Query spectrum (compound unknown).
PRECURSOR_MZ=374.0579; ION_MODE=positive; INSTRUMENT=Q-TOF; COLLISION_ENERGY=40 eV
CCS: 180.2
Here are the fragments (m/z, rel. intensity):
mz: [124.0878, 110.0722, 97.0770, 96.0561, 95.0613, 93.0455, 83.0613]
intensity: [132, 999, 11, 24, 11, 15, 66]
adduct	[M+H]+
formula	C14H16ClN3O5S
smiles	CCN(c1cnn(C)c1)S(=O)(=O)c1ccc(OCC(=O)O)c(Cl)c1
